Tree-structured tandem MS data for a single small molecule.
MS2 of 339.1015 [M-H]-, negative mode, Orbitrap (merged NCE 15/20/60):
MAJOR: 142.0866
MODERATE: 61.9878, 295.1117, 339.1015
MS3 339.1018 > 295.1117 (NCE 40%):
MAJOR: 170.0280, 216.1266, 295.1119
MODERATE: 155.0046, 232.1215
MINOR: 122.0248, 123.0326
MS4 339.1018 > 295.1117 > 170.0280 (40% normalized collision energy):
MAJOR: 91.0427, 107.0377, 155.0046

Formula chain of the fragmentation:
C15H19N2O5S- -(CO2)-> C14H19N2O3S- -(C7H11NO)-> C7H8NO2S-
{"formula": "C15H20N2O5S", "smiles": "CS(=O)(=O)c1ccc(NC(=O)N2CCCC(CC(=O)O)C2)cc1"}
